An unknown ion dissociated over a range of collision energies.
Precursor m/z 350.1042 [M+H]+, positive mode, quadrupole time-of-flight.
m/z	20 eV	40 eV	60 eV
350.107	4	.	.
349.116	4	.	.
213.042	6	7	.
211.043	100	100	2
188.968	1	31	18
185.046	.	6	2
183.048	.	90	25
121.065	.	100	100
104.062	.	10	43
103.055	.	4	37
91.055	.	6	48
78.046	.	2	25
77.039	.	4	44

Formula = C15H18F3NO3S
Smiles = Cc1cc(S(C)(=O)=O)cc(C(=O)N(CC(F)(F)F)C2CC2)c1C
